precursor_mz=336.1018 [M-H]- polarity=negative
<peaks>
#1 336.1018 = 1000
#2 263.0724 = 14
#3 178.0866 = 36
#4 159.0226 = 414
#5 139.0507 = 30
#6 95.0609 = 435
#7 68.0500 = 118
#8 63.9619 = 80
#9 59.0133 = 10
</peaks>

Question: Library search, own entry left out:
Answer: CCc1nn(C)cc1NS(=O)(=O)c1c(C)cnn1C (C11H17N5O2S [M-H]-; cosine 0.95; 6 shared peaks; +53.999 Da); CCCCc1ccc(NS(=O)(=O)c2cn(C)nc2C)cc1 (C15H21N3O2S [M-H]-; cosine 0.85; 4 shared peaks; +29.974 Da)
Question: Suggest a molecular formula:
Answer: C15H19N3O4S
Question: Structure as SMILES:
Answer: Cc1cnn(C)c1S(=O)(=O)Nc1ccc(CCCC(=O)O)cc1
Question: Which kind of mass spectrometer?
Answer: Orbitrap ID-X
Question: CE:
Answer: stepped or merged NCE 20/45/60
